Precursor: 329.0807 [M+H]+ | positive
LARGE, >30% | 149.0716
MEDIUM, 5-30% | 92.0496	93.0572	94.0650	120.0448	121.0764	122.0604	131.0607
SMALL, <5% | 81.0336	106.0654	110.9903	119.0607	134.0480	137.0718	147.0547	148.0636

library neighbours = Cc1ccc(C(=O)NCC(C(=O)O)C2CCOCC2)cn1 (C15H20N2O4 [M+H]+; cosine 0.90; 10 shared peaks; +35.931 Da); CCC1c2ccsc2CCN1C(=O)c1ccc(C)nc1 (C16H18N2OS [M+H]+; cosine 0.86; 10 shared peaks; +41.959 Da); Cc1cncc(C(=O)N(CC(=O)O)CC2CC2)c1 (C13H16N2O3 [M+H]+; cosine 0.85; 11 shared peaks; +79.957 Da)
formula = C16H13ClN4O2
precursor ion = C16H14ClN4O2+
fragments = 149.0716 C8H9N2O+; 121.0764 C7H9N2+; 120.0448 C7H6NO+; 93.0572 C6H7N+; 92.0496 C6H6N+
smiles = Cc1ccc(C(=O)NCc2nc(-c3cccc(Cl)c3)no2)cn1
instrument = Bruker timsTOF Pro 2
collision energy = 40 eV
ccs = 185.9
